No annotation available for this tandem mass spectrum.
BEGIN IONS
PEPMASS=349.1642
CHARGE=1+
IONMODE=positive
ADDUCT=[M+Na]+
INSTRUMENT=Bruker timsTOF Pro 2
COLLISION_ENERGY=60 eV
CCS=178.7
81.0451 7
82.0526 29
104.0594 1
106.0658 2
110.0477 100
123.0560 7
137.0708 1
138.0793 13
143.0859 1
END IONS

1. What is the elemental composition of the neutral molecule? C18H22N4O2
2. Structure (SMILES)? C1CCN(C(=O)CNC(=O)C2CC2)CCN1c1ccccc1C#N
